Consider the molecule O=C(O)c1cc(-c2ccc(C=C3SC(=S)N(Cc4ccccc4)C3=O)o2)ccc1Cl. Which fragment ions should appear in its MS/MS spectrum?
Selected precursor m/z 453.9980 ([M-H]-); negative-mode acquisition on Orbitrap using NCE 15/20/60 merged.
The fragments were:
BIG PEAKS	410.006 [C21H13ClNO2S2-]
MID-SIZE PEAKS	453.997 [C22H13ClNO4S2-], 260.977 [C13H6ClO2S-], 57.975 [CNS-]
